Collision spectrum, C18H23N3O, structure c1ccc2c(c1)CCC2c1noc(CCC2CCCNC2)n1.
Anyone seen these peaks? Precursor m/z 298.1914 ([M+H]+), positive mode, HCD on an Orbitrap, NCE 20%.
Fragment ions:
298.1915 999 C18H24N3O+
117.0697 158 C9H9+
140.1068 84
182.1288 51 C9H16N3O+
96.0806 21 C6H10N+
